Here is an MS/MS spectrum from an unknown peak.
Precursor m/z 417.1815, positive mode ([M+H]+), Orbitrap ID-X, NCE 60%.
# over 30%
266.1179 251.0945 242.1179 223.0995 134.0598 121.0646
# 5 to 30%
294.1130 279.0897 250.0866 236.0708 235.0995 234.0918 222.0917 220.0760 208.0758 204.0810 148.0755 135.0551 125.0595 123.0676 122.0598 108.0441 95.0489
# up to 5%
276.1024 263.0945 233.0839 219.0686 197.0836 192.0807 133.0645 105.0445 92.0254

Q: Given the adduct [M+H]+, what is the neutral mass? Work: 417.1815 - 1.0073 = 416.1742 Da.
Q: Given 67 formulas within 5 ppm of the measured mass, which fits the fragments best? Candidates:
C18H24N8O2S -0.2 ppm, 100%
C16H26FN6O4P +1.2 ppm, 93%
C22H25FN2O5 -1.3 ppm, 99%
C25H24N2O4 +1.5 ppm, 100%
C15H22F2N8O4 +2.4 ppm, 89%
Fragment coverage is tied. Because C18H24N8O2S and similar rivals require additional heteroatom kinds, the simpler C25H24N2O4 is chosen (+1.5 ppm; RDBE 15).
Annotated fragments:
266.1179 C17H16NO2+, loss of C8H9NO2
251.0945 C16H13NO2+, loss of C9H12NO2
223.0995 C15H13NO+, loss of C10H12NO3
134.0598 C8H8NO+, loss of C17H17NO3
121.0646 C8H9O+, loss of C17H16N2O3
The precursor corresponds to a C25H24N2O4 species with structure c1cc(OC)ccc1N1C(=O)C(Nc2ccc(OC)cc2)=CC1c1cccc(OC)c1.
